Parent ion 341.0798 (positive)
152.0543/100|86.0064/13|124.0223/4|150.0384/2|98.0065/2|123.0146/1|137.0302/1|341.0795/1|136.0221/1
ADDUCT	[M+H]+
CANDIDATE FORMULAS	C15H17FN2O2S2 (+2.9 ppm), C12H21ClF4S2 (+4.7 ppm), C11H18Cl2N4O4 (+5.9 ppm), C12H15F3N2O4S (+6.1 ppm); 114 CHNOPSFCl formulas within 10 ppm
FORMULA	C15H17FN2O2S2
SMILES	c1(F)cc(C)cc(S(=O)(=O)NC2(c3nccs3)CCCC2)c1
INSTRUMENT	Bruker timsTOF Pro 2
COLLISION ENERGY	stepped 20/40/60 eV
CCS	172.7
